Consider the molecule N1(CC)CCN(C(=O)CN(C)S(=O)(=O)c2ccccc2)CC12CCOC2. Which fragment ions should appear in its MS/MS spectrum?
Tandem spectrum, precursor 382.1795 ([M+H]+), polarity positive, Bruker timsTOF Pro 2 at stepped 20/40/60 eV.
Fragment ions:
0-5%: m/z 194.1294, 195.1247, 255.0806, 337.1229
5-30%: m/z 77.0395, 83.0499, 100.0764, 141.0010, 141.1027, 184.0432, 283.1118
30-100%: m/z 382.1806
CCS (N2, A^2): 182.2
